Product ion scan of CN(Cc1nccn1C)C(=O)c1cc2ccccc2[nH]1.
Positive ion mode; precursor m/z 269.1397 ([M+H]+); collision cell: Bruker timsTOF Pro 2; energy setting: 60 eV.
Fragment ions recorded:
+++, 30-100%:
95.061 [C5H7N2+]; 89.039
++, 5-30%:
144.045 [C9H6NO+]; 116.050 [C8H6N+]; 83.060 [C4H7N2+]
CCS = 165.2
